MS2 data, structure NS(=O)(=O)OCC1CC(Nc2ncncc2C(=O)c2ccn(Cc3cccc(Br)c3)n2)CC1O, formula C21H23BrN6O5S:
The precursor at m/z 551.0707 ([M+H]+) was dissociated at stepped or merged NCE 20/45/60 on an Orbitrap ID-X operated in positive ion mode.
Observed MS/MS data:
551.0704 (11, C21H24BrN6O5S+), 454.0866 (14, C21H21BrN5O2+), 358.0296 (35, C15H13BrN5O+), 340.0190 (22, C15H11BrN5+), 280.9922 (9), 262.9814 (6, C11H8BrN2O+), 232.0872 (2), 184.0633 (3, C5H14NO4S+), 168.9647 (100, C7H6Br+), 130.0399 (3, C7H4N3+), 122.0348 (3, C5H4N3O+), 95.0240 (5, C4H3N2O+), 79.0542 (4, C6H7+)
